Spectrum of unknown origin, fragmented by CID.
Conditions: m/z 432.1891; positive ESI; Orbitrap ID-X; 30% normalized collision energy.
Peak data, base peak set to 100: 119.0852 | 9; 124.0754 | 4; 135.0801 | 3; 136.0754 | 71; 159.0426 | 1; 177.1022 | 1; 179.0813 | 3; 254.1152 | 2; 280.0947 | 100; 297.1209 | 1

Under [M+H]+, neutral M equals 432.1891 - 1.0073 = 431.1818 Da.
Formula: C23H24F3N3O2, -0.6 ppm, RDBE 12 (one of 69 candidates at 5 ppm).
Sub-formulas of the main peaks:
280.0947 C15H13F3NO+, loss of C8H12N2O
179.0813 C9H11N2O2+, loss of C14H14F3N
136.0754 C8H10NO+, loss of C15H15F3N2O
124.0754 C7H10NO+, loss of C16H15F3N2O
Structural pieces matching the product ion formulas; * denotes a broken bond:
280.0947 *C(=O)c1c(C)cn(Cc2ccc(C(F)(F)F)cc2)c1C
179.0813 *C(=O)NCc1c(C)cc(C)[nH]c1=O
136.0754 *Cc1c(C)cc(C)[nH]c1=O
124.0754 *c1c(C)cc(C)[nH]c1=O
Final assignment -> DM-01, C23H24F3N3O2, Cc1cc(C)c(CNC(=O)c2c(C)cn(Cc3ccc(C(F)(F)F)cc3)c2C)c(=O)[nH]1
